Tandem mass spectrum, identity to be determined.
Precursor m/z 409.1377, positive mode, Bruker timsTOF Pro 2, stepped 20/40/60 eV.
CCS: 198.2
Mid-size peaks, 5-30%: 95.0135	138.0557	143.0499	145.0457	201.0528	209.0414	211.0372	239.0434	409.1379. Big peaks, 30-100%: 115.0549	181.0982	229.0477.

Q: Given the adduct [M+H]+, what is the neutral mass? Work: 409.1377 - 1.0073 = 408.1304 Da.
Formula: C20H19F3N2O4, +1.8 ppm, RDBE 11 (one of 194 candidates at 10 ppm).
So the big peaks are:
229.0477 C11H8F3O2+, loss of C9H12N2O2
211.0372 C11H6F3O+, loss of C9H14N2O3
209.0414 C11H7F2O2+, loss of C9H13FN2O2
201.0528 C10H8F3O+, loss of C10H12N2O3
145.0457 C7H7F2O+, loss of C13H13FN2O3
Cleavage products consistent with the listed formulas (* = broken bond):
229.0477 *C(=O)C1CC1c1ccc(OC(F)(F)F)cc1
201.0528 *C1CC1c1ccc(OC(F)(F)F)cc1
The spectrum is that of 1-(furan-2-carbonyl)-4-[(1R,2R)-2-[4-(trifluoromethoxy)phenyl]cyclopropanecarbonyl]piperazine, C20H19F3N2O4, SMILES O=C(c1ccco1)N1CCN(C(=O)C2CC2c2ccc(OC(F)(F)F)cc2)CC1.
